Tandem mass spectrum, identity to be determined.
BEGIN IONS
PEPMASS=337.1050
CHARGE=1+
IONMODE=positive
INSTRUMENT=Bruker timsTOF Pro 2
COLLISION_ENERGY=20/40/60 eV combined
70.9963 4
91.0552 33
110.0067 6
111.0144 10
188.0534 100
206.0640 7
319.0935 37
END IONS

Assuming [M+H]+, subtracting the adduct gives 337.1050 - 1.0073 = 336.0977 Da for the neutral.
Formula: C16H20N2O2S2, +3.3 ppm, RDBE 8 (one of 93 candidates at 10 ppm).
Formulas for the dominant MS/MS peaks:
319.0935 C16H19N2OS2+, loss of water (H2O)
188.0534 C11H10NS+, loss of C5H11NO2S
111.0144 C5H5NS+, loss of C11H16NO2S
110.0067 C5H4NS+, loss of C11H17NO2S
91.0552 C7H7+, loss of C9H14N2O2S2; benzyl/tropylium
70.9963 C3H3S+, loss of C13H18N2O2S
Possible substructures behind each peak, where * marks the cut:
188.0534 *Cc1csc(Cc2ccccc2)n1
111.0144 *Cc1csc(C*)n1
110.0067 *Cc1csc(C*)n1
91.0552 *Cc1ccccc1
These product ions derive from CCCNC(=O)CS(=O)Cc1csc(Cc2ccccc2)n1, molecular formula C16H20N2O2S2.
Stereochemistry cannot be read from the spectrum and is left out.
